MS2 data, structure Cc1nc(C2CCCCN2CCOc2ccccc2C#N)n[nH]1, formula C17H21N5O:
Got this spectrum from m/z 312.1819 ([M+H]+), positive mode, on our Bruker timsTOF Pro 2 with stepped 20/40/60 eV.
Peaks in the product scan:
229.1351=1.000 = C14H17N2O+
312.1827=0.441 = C17H22N5O+
83.0743=0.104 = C5H9N+
111.1052=0.062 = C7H13N+
201.1034=0.032 = C12H13N2O+
96.0818=0.026 = C6H10N+
110.0977=0.026 = C7H12N+
82.0667=0.024 = C5H8N+
146.0611=0.021 = C9H8NO+
Collision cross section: 171.3
